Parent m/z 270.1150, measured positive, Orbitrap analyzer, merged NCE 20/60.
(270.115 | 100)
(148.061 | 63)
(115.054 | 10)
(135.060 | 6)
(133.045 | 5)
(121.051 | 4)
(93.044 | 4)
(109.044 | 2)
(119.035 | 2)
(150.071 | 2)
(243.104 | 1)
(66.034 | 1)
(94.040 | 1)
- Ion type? [M+H]+
- Chemical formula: C14H12FN5
- Interpreted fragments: 148.061 C6H6N5+, 135.060 C9H8F+, 133.045 C9H6F+, 121.051 C5H5N4+, 115.054 C9H7+
- Are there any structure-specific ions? 109.044 = fluorobenzyl
- Candidate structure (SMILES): N1(c2ncnc3[nH]ncc23)CCc2cccc(F)c2C1
- Name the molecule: 8-fluoro-2-{1H-pyrazolo[3,4-d]pyrimidin-4-yl}-1,2,3,4-tetrahydroisoquinoline
